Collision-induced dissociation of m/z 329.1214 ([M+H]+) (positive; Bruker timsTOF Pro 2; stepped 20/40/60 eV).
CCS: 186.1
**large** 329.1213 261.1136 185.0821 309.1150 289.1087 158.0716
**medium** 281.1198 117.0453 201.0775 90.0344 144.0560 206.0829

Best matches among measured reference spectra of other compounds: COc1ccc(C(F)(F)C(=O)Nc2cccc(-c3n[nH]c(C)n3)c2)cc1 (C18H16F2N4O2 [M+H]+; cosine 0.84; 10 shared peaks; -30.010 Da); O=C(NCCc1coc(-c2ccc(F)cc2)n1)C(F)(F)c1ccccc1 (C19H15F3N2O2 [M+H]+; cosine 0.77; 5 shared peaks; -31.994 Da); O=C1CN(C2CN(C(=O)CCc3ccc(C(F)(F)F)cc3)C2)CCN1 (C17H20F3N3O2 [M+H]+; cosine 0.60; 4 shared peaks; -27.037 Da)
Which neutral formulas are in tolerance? C9H16ClF3N8 (+0.8 ppm), C17H14F2N4O (+1.7 ppm), C12H21FO9 (-8.6 ppm); 63 CHNOPSFCl formulas within 10 ppm
Molecular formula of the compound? C17H14F2N4O
Structure, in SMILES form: Cc1nc(-c2cccc(NC(=O)C(F)(F)c3ccccc3)c2)n[nH]1
